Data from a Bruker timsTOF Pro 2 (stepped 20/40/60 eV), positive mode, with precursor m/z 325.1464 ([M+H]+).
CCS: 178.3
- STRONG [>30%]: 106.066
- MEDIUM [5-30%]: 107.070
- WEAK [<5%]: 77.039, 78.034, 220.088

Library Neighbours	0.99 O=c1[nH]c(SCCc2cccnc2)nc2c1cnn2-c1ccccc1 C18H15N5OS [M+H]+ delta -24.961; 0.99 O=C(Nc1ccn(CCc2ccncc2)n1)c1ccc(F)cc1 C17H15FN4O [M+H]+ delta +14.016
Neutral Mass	324.1386
Candidate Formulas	C18H17FN4O (+1.5 ppm), C10H21F5N4S (-4.9 ppm), C11H14F2N10 (+6.3 ppm), C12H22ClFN4O3 (+8.3 ppm), C20H20O4 (+9.1 ppm); 46 CHNOPSFCl formulas within 10 ppm
Formula	C18H17FN4O
Diagnostic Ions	77.039 = phenyl
Rdbe	12
Groups	amide; benzene ring; pyridine; pyrazole; aryl fluoride
Smiles	Cc1ccc(C(=O)Nc2ccn(CCc3ccncc3)n2)cc1F
